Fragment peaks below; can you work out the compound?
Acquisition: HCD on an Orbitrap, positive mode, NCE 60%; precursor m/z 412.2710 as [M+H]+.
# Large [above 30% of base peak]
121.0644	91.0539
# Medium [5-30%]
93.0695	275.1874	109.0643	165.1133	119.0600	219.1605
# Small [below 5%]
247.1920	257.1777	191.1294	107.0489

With [M+H]+ as the ion type, we get M = 412.2710 - 1.0073 = 411.2637.
Entry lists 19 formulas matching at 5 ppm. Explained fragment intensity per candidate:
C23H33N5O2 +0.7 ppm, 100%
C20H34FN5O3 -2.1 ppm, 100%
C21H38N3O3P -3.3 ppm, 93%
C22H38ClN3O2 -3.7 ppm, 93%
Result: C23H33N5O2 (+0.7 ppm, RDBE 10). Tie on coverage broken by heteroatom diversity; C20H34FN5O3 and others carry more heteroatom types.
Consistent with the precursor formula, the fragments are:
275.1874 C15H23N4O+, loss of C8H11NO
247.1920 C14H23N4+, loss of C9H11NO2
219.1605 C12H19N4+, loss of C11H15NO2
165.1133 C8H13N4+, loss of C15H21NO2
121.0644 C8H9O+, loss of C15H25N5O
119.0600 C7H7N2+, loss of C16H27N3O2
109.0643 C7H9O+, loss of C16H25N5O
93.0695 C7H9+, loss of C16H25N5O2
91.0539 C7H7+, loss of C16H27N5O2; benzyl/tropylium
Matched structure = N-[(2-METHOXYPHENYL)METHYL]-3-{1-[6-(PROPYLAMINO)PYRIMIDIN-4-YL]PIPERIDIN-4-YL}PROPANAMIDE, C23H33N5O2, CCCNc1cc(N2CCC(CCC(=O)NCc3ccccc3OC)CC2)ncn1
